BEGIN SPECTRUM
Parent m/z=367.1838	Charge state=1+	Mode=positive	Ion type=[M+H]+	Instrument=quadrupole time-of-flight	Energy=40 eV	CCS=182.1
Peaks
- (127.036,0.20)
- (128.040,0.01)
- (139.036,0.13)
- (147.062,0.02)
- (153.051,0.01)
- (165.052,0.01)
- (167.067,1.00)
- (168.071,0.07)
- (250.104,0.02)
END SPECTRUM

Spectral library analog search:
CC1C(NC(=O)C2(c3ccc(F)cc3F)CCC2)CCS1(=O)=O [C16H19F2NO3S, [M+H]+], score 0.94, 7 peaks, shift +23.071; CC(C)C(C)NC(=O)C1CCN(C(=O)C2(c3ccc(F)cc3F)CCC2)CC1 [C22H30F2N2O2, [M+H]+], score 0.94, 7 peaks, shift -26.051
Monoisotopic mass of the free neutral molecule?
366.1755
What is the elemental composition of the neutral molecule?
C19H24F2N2O3
Elemental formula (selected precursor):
C19H25F2N2O3+
Interpreted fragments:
167.067 C10H9F2+; 139.036 C8H5F2+; 127.036 C7H5F2+
What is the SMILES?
CN(CC(=O)O)C1CCN(C(=O)C2(c3ccc(F)cc3F)CCC2)CC1
Give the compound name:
2-({1-[1-(2,4-difluorophenyl)cyclobutanecarbonyl]piperidin-4-yl}(methyl)amino)acetic acid
